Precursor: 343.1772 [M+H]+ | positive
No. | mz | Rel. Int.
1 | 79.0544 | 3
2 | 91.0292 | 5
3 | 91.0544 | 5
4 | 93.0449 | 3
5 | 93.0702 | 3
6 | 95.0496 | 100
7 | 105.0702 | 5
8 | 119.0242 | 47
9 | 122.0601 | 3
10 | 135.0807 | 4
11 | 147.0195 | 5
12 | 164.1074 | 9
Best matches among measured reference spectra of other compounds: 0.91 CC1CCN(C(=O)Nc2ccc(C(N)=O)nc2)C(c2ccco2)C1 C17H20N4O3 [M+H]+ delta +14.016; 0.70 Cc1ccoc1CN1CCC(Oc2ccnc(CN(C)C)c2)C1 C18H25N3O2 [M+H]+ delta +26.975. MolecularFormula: C18H22N4O3. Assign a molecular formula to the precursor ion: C18H23N4O3+. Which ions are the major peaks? 164.1074 C10H14NO+, 147.0195 C7H3N2O2+, 135.0807 C9H11O+, 119.0242 C6H3N2O+, 105.0702 C8H9+, 95.0496 C6H7O+, 91.0544 C7H7+, 91.0292 C5H3N2+. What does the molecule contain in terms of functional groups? amide; urea; pyridine; piperidine; furan. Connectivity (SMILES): Cc1ccc(C2CC(C)CCN2C(=O)Nc2ccc(C(N)=O)nc2)o1. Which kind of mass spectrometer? Bruker timsTOF Pro 2. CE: 60 eV. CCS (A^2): 188.4.
